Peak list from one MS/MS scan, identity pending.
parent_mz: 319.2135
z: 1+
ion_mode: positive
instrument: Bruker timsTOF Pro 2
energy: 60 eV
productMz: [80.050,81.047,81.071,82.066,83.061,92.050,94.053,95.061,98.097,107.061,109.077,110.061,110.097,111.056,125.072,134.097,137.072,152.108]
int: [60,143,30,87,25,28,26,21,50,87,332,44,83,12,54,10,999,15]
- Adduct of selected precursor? [M+H]+
- Write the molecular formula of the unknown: C17H26N4O2
- Inferred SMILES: O=C1CCCN1C1CCCN(Cc2cnc3n2CCOC3)CC1
- Name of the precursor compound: 1-[1-({5H,6H,8H-imidazo[2,1-c][1,4]oxazin-3-yl}methyl)azepan-4-yl]pyrrolidin-2-one
